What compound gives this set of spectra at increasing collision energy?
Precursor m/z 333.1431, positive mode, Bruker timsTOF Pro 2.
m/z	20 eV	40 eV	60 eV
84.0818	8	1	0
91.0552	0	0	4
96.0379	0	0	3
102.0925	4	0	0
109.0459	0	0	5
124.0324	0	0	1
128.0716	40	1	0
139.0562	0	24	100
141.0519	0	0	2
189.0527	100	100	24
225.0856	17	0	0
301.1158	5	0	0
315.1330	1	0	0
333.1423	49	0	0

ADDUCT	[M+H]+
FRAGMENTS	225.0856 C8H12F3N2O2+; 189.0527 C9H8F3O+; 128.0716 C6H10NO2+
FORMULA	C15H19F3N2O3
SMILES	CCC1(O)CN(C(=O)NC(c2ccc(OC)cc2)C(F)(F)F)C1
NAME	3-ethyl-3-hydroxy-N-[2,2,2-trifluoro-1-(4-methoxyphenyl)ethyl]azetidine-1-carboxamide
